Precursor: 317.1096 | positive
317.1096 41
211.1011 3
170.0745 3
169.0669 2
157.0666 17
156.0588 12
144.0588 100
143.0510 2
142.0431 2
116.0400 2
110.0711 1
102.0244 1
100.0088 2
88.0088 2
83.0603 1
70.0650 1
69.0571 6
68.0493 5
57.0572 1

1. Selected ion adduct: [M+H]+
2. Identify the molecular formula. C12H20N4O2S2
3. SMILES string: CC(C)c1nnc(N2CCN(S(=O)(=O)C3CC3)CC2)s1
4. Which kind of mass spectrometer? Orbitrap ID-X
5. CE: NCE 45
